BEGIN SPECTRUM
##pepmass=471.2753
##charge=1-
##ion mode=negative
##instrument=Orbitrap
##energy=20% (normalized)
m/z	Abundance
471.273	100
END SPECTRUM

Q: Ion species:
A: [M-H]-
Q: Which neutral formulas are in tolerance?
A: C28H40O6 (+0.2 ppm), C23H40F4O5 (+2.9 ppm), C21H37FN6O5 (+3.5 ppm); 55 CHNOPSFCl formulas within 5 ppm
Q: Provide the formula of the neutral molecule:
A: C28H40O6
